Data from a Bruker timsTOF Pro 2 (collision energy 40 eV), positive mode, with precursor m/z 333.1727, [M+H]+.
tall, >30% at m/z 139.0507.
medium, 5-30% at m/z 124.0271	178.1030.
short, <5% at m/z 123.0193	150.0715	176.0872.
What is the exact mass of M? 332.1649
The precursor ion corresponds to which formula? C17H22FN4O2+
Propose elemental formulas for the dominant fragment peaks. 178.1030 C11H13FN+; 139.0507 C6H7N2O2+; 124.0271 C5H4N2O2+
Write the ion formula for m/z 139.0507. C6H7N2O2+
Assign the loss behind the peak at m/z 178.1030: C6H9N3O2
Which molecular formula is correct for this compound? C17H21FN4O2
Hydrogen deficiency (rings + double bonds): 9
Which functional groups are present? amide; methoxy; aniline nitrogen; benzene ring; piperidine; pyrazole; aryl fluoride
Please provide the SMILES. COc1c(C(=O)NC2CCCN(c3cccc(F)c3)C2)cnn1C
